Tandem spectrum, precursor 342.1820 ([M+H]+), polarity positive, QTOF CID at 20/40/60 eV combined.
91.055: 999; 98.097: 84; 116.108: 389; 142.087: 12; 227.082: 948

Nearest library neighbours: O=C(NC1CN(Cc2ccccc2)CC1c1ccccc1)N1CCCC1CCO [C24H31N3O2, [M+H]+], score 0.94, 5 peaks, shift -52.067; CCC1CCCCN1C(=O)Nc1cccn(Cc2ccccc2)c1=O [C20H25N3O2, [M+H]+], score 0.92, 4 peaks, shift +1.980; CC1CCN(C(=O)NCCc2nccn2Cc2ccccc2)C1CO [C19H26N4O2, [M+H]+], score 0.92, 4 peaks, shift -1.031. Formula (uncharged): C19H23N3O3. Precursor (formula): C19H24N3O3+. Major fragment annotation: 227.082 C13H11N2O2+, 116.108 C6H14NO+, 98.097 C6H12N+, 91.055 C7H7+. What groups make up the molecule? urea; benzene ring; pyridine; morpholine. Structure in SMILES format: CC1CN(C(=O)Nc2cccn(Cc3ccccc3)c2=O)CC(C)O1.
